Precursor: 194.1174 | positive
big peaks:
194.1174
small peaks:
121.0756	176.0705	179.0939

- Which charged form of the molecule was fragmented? [M+H]+
- Deduce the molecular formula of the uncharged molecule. C11H15NO2
- SMILES: CCc1nc(C(C)C)ccc1C(=O)O
- Instrument: Orbitrap ID-X
- Which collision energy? NCE 20
